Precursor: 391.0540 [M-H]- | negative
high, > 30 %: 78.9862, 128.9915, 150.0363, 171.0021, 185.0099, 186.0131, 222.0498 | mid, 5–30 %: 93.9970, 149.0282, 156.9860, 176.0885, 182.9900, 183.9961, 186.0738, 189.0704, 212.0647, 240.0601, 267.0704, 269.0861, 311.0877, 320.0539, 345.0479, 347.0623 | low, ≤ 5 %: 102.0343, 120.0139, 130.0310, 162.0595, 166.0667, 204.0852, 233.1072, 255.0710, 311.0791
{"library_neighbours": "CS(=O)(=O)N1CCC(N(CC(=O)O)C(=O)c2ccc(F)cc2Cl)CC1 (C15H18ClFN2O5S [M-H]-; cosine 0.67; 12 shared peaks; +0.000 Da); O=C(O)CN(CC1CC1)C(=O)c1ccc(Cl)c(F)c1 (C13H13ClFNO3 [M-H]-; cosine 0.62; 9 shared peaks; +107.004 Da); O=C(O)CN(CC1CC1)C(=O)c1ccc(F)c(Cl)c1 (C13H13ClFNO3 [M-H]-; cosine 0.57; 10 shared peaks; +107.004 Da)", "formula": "C15H18ClFN2O5S", "fragments": "186.0131 C8H6ClFNO-; 150.0363 C8H5FNO-; 128.9915 C6H3ClF-", "smiles": "CS(=O)(=O)N1CCC(N(CC(=O)O)C(=O)c2ccc(F)c(Cl)c2)CC1", "name": "2-[1-(3-chloro-4-fluorophenyl)-N-(1-methanesulfonylpiperidin-4-yl)formamido]acetic acid", "instrument": "Bruker timsTOF Pro 2", "collision_energy": "40 eV", "ccs": "185.0"}
